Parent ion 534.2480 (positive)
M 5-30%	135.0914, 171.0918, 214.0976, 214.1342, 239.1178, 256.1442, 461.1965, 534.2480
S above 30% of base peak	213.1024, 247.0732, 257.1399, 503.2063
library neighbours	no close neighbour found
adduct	[M+H]+
formula	C30H30F3N5O
precursor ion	C30H31F3N5O+
fragments	503.2063 C29H26F3N4O+; 257.1399 C14H17N4O+; 213.1024 C13H13N2O+
groups	amide, secondary amine, aniline nitrogen, benzene ring, piperazine, pyrazole, trifluoromethyl
smiles	CNC(=O)CCc1cc(-c2ccc(-c3ccc(C(F)(F)F)cc3)cc2)nn1-c1ccc(N2CCNCC2)cc1
name	ILK-IN-2
instrument	Orbitrap ID-X
collision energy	NCE 45%
